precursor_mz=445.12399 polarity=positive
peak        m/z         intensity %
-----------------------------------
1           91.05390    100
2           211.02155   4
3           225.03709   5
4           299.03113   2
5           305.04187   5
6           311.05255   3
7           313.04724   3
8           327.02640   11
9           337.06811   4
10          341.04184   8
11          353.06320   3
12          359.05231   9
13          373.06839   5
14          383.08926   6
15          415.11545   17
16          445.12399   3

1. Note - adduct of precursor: [M+H]+
2. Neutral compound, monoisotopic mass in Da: 444.1177
3. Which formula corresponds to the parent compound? C22H24N2O4S2
4. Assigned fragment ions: 415.11545 C21H23N2O3S2+; 327.02640 C16H11N2O2S2+; 91.05390 C7H7+
5. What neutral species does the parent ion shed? CH2O (formaldehyde) to 415.11545
6. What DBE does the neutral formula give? 12
7. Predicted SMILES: CCC1(C)Cc2c(sc3nc(SCC(=O)OC)n(Cc4ccccc4)c(=O)c23)CO1
8. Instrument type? Orbitrap ID-X
9. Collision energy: 30% (normalized)
